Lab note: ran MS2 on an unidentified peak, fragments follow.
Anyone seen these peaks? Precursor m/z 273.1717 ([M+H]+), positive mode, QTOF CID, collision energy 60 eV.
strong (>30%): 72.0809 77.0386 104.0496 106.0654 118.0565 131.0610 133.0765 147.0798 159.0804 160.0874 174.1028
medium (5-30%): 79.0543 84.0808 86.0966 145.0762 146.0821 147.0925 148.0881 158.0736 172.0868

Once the [M+H]+ adduct is accounted for, M = 273.1717 - 1.0073 = 272.1644 Da.
Formula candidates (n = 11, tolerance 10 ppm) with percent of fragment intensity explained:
C12H21FN4O2 -1.6 ppm, 37%
C15H20N4O +2.6 ppm, 93%
C13H25N2O2P -3.5 ppm, 34%
C8H17FN10 +8.3 ppm, 75%
C12H24N4OS -9.8 ppm, 35%
The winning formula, C15H20N4O, shows a +2.6 ppm deviation and RDBE 8.
Taking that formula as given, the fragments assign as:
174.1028 C10H12N3+, loss of C5H9NO
160.0874 C9H10N3+, loss of C6H11NO
133.0765 C8H9N2+, loss of C7H12N2O
131.0610 C8H7N2+, loss of C7H14N2O
106.0654 C7H8N+, loss of C8H13N3O
104.0496 C7H6N+, loss of C8H15N3O
72.0809 C4H10N+, loss of C11H11N3O
Best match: CCN1CCCN(c2nc(C)cc(C)c2C#N)CC1=O [C15H20N4O]
